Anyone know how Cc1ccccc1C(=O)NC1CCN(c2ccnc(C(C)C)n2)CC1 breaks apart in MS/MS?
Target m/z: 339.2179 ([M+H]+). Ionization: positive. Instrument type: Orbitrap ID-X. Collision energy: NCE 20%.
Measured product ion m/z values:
Large, > 30 % | 339.2190 [C20H27N4O+]
Medium, 5–30 % | 119.0490 [C8H7O+] 139.0866
Small, ≤ 5 % | 70.0649 [C4H8N+] 140.1070
